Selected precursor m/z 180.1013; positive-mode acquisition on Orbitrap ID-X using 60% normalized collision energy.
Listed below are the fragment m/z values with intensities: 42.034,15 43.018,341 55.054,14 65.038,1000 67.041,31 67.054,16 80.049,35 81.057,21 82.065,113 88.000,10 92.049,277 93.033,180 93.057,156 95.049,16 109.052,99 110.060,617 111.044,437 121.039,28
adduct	[M+H]+
formula	C10H13NO2
name	phenacetin
smiles	CCOc1ccc(NC(C)=O)cc1
